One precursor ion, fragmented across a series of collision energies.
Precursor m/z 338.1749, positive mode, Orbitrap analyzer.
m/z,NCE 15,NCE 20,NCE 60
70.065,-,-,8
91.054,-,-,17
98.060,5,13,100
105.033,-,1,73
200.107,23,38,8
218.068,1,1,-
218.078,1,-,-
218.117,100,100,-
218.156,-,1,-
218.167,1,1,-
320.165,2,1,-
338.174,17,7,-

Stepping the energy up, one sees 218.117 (C13H16NO2+) lose its lead to 98.060 (C5H8NO+).
ADDUCT: [M+H]+
FRAGMENTS: 218.117 C13H16NO2+, 200.107 C13H14NO+, 105.033 C7H5O+, 98.060 C5H8NO+, 91.054 C7H7+
FORMULA: C21H23NO3
SMILES: c1(C(=O)CC2C(O)CC(CC(=O)c3ccccc3)N2C)ccccc1
